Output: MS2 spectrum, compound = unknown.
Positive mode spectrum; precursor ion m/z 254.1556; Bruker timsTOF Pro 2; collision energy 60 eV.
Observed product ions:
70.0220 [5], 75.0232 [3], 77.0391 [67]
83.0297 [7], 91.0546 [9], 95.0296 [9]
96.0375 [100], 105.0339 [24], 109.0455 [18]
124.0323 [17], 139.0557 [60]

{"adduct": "[M+H]+", "formula": "C14H20FNO2", "smiles": "COc1ccc(CNC2CCCCC2O)cc1F"}
